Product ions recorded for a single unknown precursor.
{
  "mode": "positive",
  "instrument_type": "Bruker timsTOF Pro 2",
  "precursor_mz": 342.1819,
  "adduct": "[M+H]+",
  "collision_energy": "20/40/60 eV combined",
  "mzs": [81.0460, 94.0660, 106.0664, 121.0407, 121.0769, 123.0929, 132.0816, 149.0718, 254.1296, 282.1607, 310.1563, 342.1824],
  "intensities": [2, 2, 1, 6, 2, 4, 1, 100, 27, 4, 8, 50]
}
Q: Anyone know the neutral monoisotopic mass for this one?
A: 341.1739
Q: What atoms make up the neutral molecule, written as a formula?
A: C19H23N3O3
Q: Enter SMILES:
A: COC(=O)C(C)Cc1ccc(NC(=O)c2cnn3c2CCCC3)cc1
